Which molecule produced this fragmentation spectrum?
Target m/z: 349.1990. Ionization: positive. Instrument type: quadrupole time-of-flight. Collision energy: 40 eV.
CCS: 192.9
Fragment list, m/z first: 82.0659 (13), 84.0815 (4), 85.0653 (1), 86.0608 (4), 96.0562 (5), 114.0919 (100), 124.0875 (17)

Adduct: [M+H]+
Neutral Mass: 348.1910
Formula: C16H24N6O3
Groups: amide, methoxy, tertiary amine, pyrrolidine
Smiles: CCn1nc(C)c(CNC(=O)c2coc(CN3CCC(OC)C3)n2)n1
